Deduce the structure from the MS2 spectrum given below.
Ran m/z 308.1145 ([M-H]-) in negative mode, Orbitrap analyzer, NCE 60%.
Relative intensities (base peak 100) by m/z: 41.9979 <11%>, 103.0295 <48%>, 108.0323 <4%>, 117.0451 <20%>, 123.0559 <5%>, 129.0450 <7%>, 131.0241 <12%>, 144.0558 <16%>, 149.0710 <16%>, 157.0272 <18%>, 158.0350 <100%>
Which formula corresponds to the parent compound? C16H15N5O2
Connectivity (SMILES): COc1cc(N2CCN(c3ccc(C#N)cn3)CC2=O)ccn1
Q: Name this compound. 6-[4-(2-Methoxypyridin-4-yl)-3-oxopiperazin-1-yl]pyridine-3-carbonitrile
